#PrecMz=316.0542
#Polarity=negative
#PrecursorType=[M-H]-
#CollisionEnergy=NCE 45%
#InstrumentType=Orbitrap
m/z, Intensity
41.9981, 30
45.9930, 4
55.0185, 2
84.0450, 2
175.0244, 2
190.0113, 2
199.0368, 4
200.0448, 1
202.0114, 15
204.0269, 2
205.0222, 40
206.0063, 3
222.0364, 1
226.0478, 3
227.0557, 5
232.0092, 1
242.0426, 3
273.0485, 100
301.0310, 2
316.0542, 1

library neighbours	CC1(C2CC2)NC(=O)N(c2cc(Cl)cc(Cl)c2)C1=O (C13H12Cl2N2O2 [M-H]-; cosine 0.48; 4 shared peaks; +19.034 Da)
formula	C12H10F3N3O4
precursor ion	C12H9F3N3O4-
smiles	CC1(C)NC(=O)N(c2ccc([N+](=O)[O-])c(C(F)(F)F)c2)C1=O
name	nilutamide
